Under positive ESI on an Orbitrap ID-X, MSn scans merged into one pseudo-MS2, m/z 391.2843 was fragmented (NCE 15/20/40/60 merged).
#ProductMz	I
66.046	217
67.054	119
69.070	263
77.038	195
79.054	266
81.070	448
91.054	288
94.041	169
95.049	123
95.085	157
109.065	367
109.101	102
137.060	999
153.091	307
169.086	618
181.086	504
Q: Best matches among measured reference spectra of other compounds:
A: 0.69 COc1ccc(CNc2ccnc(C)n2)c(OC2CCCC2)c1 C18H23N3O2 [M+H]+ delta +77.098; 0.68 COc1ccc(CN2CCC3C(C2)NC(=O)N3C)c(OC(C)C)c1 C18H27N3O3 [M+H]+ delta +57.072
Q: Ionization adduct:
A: [M+H]+
Q: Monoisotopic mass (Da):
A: 390.2770
Q: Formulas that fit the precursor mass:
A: C24H38O4 (0.0 ppm), C22H40F2OS (+0.6 ppm), C19H39ClN4O2 (+2.2 ppm), C21H39FO5 (-2.9 ppm), C25H39FS (+3.5 ppm); 11 CHNOPSFCl formulas within 5 ppm
Q: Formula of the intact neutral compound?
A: C24H38O4
Q: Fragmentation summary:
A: 181.086 C10H13O3+, 169.086 C9H13O3+, 153.091 C9H13O2+, 137.060 C8H9O2+, 109.065 C7H9O+, 91.054 C7H7+, 81.070 C6H9+, 79.054 C6H7+
Q: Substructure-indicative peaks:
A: 69.070 = prenyl cation
Q: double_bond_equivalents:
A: 6
Q: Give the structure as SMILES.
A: C(C=C(C)CCC=C(C)CCC=C(C)C)C1C(C)C(=O)C(OC)=C(OC)C1O
Q: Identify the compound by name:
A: antroquinonol
